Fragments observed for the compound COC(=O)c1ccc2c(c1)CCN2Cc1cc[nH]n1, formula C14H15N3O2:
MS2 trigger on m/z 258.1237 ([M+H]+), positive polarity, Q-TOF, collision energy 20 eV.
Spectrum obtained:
MINOR (up to 5%) | 190.0879 [C11H12NO2+]
INTERMEDIATE (5 to 30%) | 258.1243 [C14H16N3O2+]	146.0608 [C9H8NO+]	144.0449 [C9H6NO+]	176.0712 [C10H10NO2+]
DOMINANT (over 30%) | 226.0982 [C13H12N3O+]	178.0869 [C10H12NO2+]	81.0456 [C4H5N2+]	177.0790 [C10H11NO2+]
